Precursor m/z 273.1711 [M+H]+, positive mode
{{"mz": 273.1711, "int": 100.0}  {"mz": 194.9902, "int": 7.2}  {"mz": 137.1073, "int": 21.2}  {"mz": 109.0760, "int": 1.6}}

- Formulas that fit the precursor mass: C15H20N4O (+0.4 ppm), C7H22ClFN8 (-0.6 ppm), C15H28S2 (+2.1 ppm), C12H21FN4O2 (-3.8 ppm)
- Which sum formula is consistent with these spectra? C15H20N4O
- Precursor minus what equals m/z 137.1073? C7H8N2O
- RDBE: 8
- Compound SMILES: Cc1nn(C)c(C)c1C(C)C(=O)NCc1cccnc1
- Instrument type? Orbitrap ID-X
- Collision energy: NCE 20%
